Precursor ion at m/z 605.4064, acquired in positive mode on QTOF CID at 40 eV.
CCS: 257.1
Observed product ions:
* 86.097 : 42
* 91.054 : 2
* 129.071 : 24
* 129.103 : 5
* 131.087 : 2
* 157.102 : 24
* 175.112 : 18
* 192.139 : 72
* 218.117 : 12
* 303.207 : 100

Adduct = [2M+H]+
Formula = C18H26N2O2
Fragments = 303.207 C18H27N2O2+, 192.139 C12H18NO+, 157.102 C12H13+, 129.071 C10H9+, 86.097 C5H12N+
Smiles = O=C(NCC1CCC1)NCC1(c2ccccc2)CCOCC1
